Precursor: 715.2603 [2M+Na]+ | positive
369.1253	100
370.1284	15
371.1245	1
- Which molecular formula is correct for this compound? C18H22N2O3S
- Instrument: Bruker timsTOF Pro 2
- Collision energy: 20 eV
- CCS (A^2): 265.0
